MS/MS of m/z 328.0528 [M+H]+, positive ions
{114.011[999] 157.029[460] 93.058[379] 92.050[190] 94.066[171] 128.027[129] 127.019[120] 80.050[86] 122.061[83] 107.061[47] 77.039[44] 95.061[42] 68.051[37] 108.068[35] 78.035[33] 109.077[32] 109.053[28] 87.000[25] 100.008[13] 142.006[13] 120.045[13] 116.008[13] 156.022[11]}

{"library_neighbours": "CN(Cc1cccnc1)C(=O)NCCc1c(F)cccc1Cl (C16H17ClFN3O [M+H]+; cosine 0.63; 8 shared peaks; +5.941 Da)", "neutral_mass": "327.0444", "formula": "C13H14ClN3O3S", "precursor_ion": "C13H15ClN3O3S+", "fragments": "128.027 C6H7ClN+; 114.011 C5H5ClN+; 94.066 C6H8N+; 93.058 C6H7N+; 92.050 C6H6N+", "diagnostic_ions": "77.039 = phenyl", "smiles": "COc1cc(NS(=O)(=O)c2cnc3n2CCC3)ccc1Cl", "instrument": "Bruker timsTOF Pro 2", "collision_energy": "60 eV", "ccs": "175.0"}
